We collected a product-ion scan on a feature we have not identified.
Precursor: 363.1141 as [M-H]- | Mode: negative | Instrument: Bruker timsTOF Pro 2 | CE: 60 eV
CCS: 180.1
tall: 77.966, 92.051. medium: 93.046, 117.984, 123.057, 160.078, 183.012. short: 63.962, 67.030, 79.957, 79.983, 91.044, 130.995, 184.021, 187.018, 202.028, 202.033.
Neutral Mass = 364.1205
Precursor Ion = C16H19N4O4S-
Fragments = 160.078 C10H10NO-; 123.057 C6H7N2O-; 117.984 C2H2N2O2S-; 93.046 C5H5N2-; 92.051 C6H6N-; 79.983 H2NO2S-; 77.966 NO2S-; 63.962 O2S-
Formula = C16H20N4O4S
Rdbe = 9
Groups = amide, sulfonamide, benzene ring, pyrazole
Smiles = C(C)(C)(NS(=O)(=O)c1cnn2c1OCCC2)C(=O)Nc1ccccc1
